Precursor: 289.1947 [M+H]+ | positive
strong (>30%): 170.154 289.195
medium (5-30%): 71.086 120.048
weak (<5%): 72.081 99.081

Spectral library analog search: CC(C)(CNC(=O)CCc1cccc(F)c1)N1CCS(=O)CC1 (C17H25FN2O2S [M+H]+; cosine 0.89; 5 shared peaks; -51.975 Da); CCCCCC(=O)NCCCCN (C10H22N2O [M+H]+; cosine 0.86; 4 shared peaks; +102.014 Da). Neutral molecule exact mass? 288.1871. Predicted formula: C14H28N2O2S. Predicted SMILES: CCC(C)(C)C(=O)NCC(C)(C)N1CCS(=O)CC1. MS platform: Bruker timsTOF Pro 2. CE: 20/40/60 eV combined. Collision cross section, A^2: 169.2.
